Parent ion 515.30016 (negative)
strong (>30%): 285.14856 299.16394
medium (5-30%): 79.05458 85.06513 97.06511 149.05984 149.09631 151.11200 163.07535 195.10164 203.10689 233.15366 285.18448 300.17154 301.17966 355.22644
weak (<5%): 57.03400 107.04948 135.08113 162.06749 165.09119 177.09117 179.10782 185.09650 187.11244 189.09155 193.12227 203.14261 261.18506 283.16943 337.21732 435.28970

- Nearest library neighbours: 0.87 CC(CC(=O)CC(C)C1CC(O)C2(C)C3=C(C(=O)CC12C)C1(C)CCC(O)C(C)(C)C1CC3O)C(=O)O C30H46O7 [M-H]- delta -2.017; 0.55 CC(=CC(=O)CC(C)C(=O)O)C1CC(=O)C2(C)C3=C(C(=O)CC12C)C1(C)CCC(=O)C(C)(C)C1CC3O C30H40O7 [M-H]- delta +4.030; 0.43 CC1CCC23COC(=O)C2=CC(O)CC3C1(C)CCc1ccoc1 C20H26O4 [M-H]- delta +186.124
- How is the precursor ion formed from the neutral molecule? [M-H]-
- Formulas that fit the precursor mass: C24H45FN6OS2 (-1.2 ppm), C23H49FN2O5S2 (+1.4 ppm), C32H38F2N4 (+1.9 ppm), C30H44O7 (-2.5 ppm), C25H41N8O2P (-3.0 ppm); 82 CHNOPSFCl formulas within 5 ppm
- Chemical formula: C30H44O7
- Label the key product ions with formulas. 301.17966 C19H25O3-, 299.16394 C19H23O3-, 285.14856 C18H21O3-
- Putative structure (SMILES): CC(CC(=O)CC(C)C1CC(O)C2(C)C3=C(C(=O)CC12C)C1(C)CCC(=O)C(C)(C)C1CC3O)C(=O)O
- Name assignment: Ganoderic acid A
- Source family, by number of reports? Ganodermataceae
- MS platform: Orbitrap ID-X
- CE: 60% (normalized)
